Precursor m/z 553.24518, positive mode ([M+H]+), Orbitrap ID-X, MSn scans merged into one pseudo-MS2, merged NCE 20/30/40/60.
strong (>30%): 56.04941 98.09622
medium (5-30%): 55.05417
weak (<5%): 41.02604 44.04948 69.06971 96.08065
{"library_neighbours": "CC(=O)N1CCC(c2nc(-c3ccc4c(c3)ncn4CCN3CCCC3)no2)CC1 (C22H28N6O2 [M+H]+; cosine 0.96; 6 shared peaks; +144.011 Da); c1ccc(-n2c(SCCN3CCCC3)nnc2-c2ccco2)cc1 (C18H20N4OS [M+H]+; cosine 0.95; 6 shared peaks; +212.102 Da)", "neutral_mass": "552.2373", "formula": "C32H32N4O5", "smiles": "O=C(Nc1ccc(C)c(NC(=O)c2ccc3nc(OCCN4CCCC4)ccc3c2)c1)c1ccc2c(c1)OCCO2"}
